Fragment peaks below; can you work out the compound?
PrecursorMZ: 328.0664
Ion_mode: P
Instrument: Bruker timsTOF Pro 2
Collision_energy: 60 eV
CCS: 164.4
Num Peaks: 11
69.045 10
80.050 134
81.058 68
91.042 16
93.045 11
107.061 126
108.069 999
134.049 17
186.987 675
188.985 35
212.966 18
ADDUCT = [M+H]+
NEUTRAL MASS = 327.0582
PRECURSOR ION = C13H19BrN3O2+
FRAGMENTS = 186.987 C6H8BrN2+, 108.069 C6H8N2+, 80.050 C5H6N+
FORMULA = C13H18BrN3O2
RDBE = 6
SMILES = COCC1(NC(=O)Nc2ccnc(C)c2Br)CCC1
